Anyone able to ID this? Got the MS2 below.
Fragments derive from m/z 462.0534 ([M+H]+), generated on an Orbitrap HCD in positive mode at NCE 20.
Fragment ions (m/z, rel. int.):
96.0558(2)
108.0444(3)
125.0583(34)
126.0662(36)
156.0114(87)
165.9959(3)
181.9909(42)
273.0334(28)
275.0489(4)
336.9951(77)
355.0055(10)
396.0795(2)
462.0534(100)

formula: C18H15N5O6S2
name: Necrosulfonamide
smiles: COc1nccnc1NS(=O)(=O)c1ccc(NC(=O)C=Cc2ccc([N+](=O)[O-])s2)cc1
